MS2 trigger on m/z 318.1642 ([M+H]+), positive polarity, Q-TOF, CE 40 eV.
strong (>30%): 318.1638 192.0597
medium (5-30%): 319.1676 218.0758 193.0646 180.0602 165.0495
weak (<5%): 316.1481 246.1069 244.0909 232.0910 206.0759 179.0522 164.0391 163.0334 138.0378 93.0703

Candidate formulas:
C17H23N3OS (+2.3 ppm), C15H28NO2PS (-2.9 ppm), C9H19F4N7O (-5.7 ppm), C9H22ClF2N7O (+8.5 ppm), C14H19N7O2 (-9.8 ppm); 31 CHNOPSFCl formulas within 10 ppm
Elemental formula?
C17H23N3OS
Functional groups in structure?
piperidine, thiophene, pyrimidine
Annotation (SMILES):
C1(C2CCOC2)CCN(c2ncnc3sc(C)c(C)c23)CC1
